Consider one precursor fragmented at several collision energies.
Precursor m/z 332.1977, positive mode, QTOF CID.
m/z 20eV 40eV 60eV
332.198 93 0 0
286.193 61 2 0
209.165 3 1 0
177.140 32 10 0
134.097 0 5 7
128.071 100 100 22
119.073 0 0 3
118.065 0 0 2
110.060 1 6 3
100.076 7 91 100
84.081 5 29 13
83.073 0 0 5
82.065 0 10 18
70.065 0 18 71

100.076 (C5H10NO+) becomes the base peak at high energy, while 128.071 (C6H10NO2+) holds that role at low energy.
1. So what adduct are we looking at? [M+H]+
2. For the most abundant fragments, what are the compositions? 286.193 C17H24N3O+, 177.140 C11H17N2+, 128.071 C6H10NO2+, 100.076 C5H10NO+, 84.081 C5H10N+, 82.065 C5H8N+, 70.065 C4H8N+
3. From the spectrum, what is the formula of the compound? C18H25N3O3
4. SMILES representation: Cc1cccc(N2CCN(C(=O)CN3CCCC3C(=O)O)CC2)c1
